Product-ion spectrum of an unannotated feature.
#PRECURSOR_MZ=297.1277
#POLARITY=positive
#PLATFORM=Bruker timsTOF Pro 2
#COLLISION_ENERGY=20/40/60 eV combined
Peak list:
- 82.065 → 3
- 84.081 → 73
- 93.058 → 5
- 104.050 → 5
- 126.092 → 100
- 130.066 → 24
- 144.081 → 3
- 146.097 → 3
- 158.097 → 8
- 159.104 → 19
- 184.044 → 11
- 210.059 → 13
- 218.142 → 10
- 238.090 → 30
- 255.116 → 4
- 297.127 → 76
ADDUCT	[M+H]+
FRAGMENTS	238.090 C12H16NO2S+; 126.092 C7H12NO+; 84.081 C5H10N+
DIAGNOSTIC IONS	84.081 = tetrahydropyridinium (piperidine type)
FORMULA	C14H20N2O3S
SMILES	CC(=O)NC1CCCN(c2ccccc2S(C)(=O)=O)C1
